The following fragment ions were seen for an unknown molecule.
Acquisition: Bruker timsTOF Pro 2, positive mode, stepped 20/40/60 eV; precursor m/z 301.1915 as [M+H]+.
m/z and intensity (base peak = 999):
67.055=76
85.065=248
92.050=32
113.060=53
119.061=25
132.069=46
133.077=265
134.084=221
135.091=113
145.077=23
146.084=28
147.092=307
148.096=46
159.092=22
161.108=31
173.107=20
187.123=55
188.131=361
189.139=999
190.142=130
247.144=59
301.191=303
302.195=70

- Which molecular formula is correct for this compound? C18H24N2O2
- Best-matching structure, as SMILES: O=C(C1CCOCC1)N1CCN(CC2CC2)c2ccccc21
- Give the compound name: 1-(cyclopropylmethyl)-4-(oxane-4-carbonyl)-1,2,3,4-tetrahydroquinoxaline
